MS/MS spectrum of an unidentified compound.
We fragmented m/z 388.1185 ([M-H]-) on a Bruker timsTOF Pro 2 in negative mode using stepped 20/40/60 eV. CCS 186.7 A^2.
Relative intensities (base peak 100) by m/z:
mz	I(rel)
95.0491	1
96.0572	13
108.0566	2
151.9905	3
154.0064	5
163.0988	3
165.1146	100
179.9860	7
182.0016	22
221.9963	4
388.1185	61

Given [M-H]-, one obtains M = 388.1185 + 1.0073 = 389.1258 Da.
118 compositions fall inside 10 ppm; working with C18H20ClN5O3 (+0.8 ppm; RDBE 11).
Which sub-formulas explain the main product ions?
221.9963 C10H5ClNO3-, loss of C8H14N4
182.0016 C8H5ClNO2-, loss of C10H14N4O
179.9860 C8H3ClNO2-, loss of C10H16N4O
165.1146 C8H13N4-, loss of C10H6ClNO3
163.0988 C8H11N4-, loss of C10H8ClNO3
154.0064 C7H5ClNO-, loss of C11H14N4O2
96.0572 C4H6N3-, loss of C14H13ClN2O3
Fragment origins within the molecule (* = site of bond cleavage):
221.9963 *C(=O)CN1C(=O)COc2ccc(Cl)cc21
182.0016 *N1C(=O)COc2ccc(Cl)cc21
179.9860 *N1C(=O)COc2ccc(Cl)cc21
165.1146 *N1CCCC(c2n[nH]c(C)n2)C1
The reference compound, N1(CC(=O)N2CCCC(c3n[nH]c(C)n3)C2)C(=O)COc2ccc(Cl)cc21, has the formula C18H20ClN5O3.
Similar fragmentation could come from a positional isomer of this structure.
